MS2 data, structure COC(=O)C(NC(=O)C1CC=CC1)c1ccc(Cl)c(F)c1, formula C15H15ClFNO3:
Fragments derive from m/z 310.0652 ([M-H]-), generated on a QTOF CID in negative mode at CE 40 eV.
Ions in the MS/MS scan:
strong (>30%): 128.9914 153.9873 168.0011
medium (5-30%): 108.9846 168.0059 183.9963 234.0465 278.0405
Collision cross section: 167.0
